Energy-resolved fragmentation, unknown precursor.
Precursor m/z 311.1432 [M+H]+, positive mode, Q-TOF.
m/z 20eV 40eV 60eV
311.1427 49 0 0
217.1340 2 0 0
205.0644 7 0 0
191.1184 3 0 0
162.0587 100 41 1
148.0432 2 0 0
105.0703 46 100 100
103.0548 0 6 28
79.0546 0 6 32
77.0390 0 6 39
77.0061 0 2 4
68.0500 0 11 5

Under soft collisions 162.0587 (C6H12NO2S+) leads; under hard collisions 105.0703 (C8H9+) leads.
fragments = 162.0587 C6H12NO2S+, 105.0703 C8H9+, 103.0548 C8H7+, 79.0546 C6H7+, 77.0390 C6H5+, 68.0500 C4H6N+
formula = C15H22N2O3S
smiles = O=S(=O)(CC)C1CN(CC(=O)NCc2cccc(C)c2)C1
